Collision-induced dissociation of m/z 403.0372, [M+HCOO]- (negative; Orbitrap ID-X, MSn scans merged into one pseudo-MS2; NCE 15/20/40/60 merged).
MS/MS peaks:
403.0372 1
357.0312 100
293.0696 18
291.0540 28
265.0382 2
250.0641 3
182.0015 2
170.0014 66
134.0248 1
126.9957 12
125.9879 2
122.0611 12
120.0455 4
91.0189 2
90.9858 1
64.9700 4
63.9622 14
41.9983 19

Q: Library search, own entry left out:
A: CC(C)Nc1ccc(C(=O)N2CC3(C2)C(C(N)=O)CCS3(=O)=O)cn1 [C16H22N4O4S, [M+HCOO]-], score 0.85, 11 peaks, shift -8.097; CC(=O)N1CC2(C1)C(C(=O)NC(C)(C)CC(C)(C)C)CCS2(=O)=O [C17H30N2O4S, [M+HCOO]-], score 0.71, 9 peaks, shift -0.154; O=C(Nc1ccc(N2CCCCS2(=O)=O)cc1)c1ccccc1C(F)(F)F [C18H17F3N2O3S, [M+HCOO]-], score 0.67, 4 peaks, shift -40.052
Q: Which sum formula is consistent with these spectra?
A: C14H15ClN2O5S
Q: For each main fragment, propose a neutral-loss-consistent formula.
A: 357.0312 C14H14ClN2O5S-; 293.0696 C14H14ClN2O3-; 291.0540 C14H12ClN2O3-; 170.0014 C7H5ClNO2-; 41.9983 CNO-
Q: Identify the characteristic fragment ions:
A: 41.9983 = cyanate
Q: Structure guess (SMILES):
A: NC(=O)C1CCS(=O)(=O)C12CN(C(=O)c1ccc(Cl)c(O)c1)C2
Q: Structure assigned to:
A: 2-(4-chloro-3-hydroxybenzoyl)-5,5-dioxo-5lambda6-thia-2-azaspiro[3.4]octane-8-carboxamide
